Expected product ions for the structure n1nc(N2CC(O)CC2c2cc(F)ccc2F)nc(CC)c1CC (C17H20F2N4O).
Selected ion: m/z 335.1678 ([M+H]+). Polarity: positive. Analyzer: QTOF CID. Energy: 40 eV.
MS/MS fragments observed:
dominant at m/z 80.0371,195.1247 [C9H15N4O+].
intermediate at m/z 317.1582 [C17H19F2N4+],335.1676 [C17H21F2N4O+].
minor at m/z 85.0399,135.0793,166.1212,167.1291 [C8H15N4+].
